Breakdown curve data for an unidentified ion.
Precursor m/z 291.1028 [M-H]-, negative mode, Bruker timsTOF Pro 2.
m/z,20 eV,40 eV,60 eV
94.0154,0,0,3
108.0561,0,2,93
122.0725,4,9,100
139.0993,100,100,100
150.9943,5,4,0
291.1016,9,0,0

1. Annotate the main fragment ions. 139.0993 C6H11N4-, 122.0725 C6H8N3-, 108.0561 C5H6N3-
2. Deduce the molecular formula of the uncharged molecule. C14H17ClN4O
3. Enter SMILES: Clc1cccc(CC(=O)NC(CC)c2nc(C)n[nH]2)c1
4. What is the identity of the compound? 2-(3-chlorophenyl)-N-[1-(3-methyl-1H-1,2,4-triazol-5-yl)propyl]acetamide
